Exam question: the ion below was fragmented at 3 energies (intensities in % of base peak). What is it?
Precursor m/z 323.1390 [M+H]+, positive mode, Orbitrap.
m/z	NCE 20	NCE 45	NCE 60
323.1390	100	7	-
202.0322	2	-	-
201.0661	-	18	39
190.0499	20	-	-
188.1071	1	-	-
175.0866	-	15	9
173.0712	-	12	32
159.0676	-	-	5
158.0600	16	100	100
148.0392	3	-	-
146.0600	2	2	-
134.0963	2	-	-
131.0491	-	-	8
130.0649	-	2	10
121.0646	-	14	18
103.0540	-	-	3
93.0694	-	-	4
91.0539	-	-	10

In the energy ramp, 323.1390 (C19H19N2O3+) starts as the base peak and 158.0600 (C10H8NO+) ends as it.
- Fragment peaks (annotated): 201.0661 C11H9N2O2+; 175.0866 C10H11N2O+; 173.0712 C10H9N2O+; 158.0600 C10H8NO+; 121.0646 C8H9O+
- Elemental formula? C19H18N2O3
- Give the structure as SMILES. COc1ccccc1CC(=O)NCc1ccc(-c2ccco2)nc1
